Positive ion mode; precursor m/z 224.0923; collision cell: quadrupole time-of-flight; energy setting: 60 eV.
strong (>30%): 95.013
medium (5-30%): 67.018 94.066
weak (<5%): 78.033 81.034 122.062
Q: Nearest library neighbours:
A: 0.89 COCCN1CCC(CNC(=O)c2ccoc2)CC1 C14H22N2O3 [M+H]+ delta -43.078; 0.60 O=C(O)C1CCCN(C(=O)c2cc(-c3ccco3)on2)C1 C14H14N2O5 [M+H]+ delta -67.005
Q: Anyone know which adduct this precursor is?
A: [M+H-CH3OH]+
Q: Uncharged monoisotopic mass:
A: 255.1107
Q: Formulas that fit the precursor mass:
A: C8H13F4N5 (+2.1 ppm), C12H17NO5 (+2.2 ppm), C13H13N5O (-3.0 ppm), C7H18ClN5O3 (+5.6 ppm); 11 CHNOPSFCl formulas within 10 ppm
Q: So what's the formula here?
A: C12H17NO5
Q: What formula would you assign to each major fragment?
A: 95.013 C5H3O2+, 94.066 C6H8N+, 67.018 C4H3O+
Q: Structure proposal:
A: CCOC(=O)CN(CCOC)C(=O)c1ccoc1
